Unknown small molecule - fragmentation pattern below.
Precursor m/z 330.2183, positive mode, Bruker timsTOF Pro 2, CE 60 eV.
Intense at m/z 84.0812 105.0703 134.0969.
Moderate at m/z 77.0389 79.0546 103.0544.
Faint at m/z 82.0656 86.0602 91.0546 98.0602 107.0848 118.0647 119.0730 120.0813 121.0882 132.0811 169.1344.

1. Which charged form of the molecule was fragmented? [M+H]+
2. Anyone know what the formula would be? C19H27N3O2
3. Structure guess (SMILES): N1(C2CCCN(C(=O)CNc3c(C)cccc3C)C2)CCCC1=O
